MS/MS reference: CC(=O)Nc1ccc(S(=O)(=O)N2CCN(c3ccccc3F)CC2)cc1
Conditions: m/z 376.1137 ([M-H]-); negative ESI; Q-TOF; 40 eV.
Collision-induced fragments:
**Major (above 30% of base peak)** 133.0537, 149.0487
**Moderate (5-30%)** 118.0306, 134.0254, 197.0154, 376.1153
**Minor (below 5%)** 91.0427, 155.0050
